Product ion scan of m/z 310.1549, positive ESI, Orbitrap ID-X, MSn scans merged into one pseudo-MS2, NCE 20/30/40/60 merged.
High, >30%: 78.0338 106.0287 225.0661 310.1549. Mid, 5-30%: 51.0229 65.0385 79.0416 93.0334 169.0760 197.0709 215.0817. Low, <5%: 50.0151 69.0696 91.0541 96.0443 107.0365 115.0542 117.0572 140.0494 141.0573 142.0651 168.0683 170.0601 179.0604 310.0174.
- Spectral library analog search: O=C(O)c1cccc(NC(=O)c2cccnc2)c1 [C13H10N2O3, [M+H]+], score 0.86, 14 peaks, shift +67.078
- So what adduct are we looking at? [M+H]+
- Theoretical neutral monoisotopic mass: 309.1477
- Formula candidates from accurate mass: C10H20F5N3O2 (+0.2 ppm), C18H19N3O2 (-0.3 ppm), C9H21FN7O2P (-0.7 ppm), C10H23N5O4S (+1.8 ppm), C12H25Cl2N5 (-3.5 ppm); 14 CHNOPSFCl formulas within 5 ppm
- What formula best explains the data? C18H19N3O2
- Peak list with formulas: 225.0661 C13H9N2O2+, 197.0709 C12H9N2O+, 106.0287 C6H4NO+, 78.0338 C5H4N+, 51.0229 C4H3+
- What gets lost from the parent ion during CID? C5H11N (piperidine) to 225.0661
- Equivalents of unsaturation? 11
- Best-matching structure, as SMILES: O=C(c1cccc(NC(=O)c2ccncc2)c1)N1CCCCC1
